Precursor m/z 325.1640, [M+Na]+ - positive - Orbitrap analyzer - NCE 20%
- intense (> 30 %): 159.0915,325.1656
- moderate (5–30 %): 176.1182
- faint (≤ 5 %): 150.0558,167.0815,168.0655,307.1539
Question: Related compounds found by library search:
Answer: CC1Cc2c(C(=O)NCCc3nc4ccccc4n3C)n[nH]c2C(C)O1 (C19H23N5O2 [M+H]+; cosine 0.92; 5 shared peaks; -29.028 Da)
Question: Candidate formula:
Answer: C16H22N4O2
